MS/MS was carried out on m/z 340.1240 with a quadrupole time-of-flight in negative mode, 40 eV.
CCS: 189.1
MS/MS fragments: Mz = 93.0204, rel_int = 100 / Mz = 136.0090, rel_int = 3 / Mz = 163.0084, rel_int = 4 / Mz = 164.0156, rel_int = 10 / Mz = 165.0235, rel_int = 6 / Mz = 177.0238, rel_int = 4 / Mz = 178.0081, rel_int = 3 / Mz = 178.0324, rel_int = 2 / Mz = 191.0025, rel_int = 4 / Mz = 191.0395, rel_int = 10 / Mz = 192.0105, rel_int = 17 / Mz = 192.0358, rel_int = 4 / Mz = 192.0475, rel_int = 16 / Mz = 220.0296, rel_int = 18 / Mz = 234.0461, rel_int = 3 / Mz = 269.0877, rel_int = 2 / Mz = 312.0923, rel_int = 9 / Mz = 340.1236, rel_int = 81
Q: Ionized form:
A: [M-H]-
Q: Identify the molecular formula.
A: C17H19N5OS
Q: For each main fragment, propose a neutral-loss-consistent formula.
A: 312.0923 C15H14N5OS-; 220.0296 C8H6N5OS-; 192.0358 C7H6N5S-; 192.0105 C7H4N4OS-; 165.0235 C6H5N4S-
Q: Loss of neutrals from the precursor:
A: C2H4 (ethylene) to 312.0923
Q: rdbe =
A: 11
Q: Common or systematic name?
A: N-ethyl-4-methyl-N-[(3-methylphenyl)methyl]-2-(4H-1,2,4-triazol-3-yl)-1,3-thiazole-5-carboxamide
Q: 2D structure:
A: CCN(Cc1cccc(C)c1)C(=O)c1sc(-c2nnc[nH]2)nc1C
